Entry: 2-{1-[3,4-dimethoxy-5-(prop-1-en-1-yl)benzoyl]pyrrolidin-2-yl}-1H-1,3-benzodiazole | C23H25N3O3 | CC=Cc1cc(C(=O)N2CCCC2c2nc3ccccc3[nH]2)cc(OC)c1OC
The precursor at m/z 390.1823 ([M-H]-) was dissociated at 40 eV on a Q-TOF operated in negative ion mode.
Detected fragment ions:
<5%:
131.0614 [C8H7N2-], 143.0606 [C9H7N2-], 147.0448 [C9H7O2-], 184.0863 [C11H10N3-], 220.0971 [C12H14NO3-]
5-30%:
162.0686, 169.0773 [C11H9N2-], 176.0834, 186.1037 [C11H12N3-], 190.0638, 360.1342 [C21H18N3O3-], 375.1591 [C22H21N3O3-], 390.1825 [C23H24N3O3-]
>30%:
157.0771 [C10H9N2-]
CCS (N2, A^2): 200.5
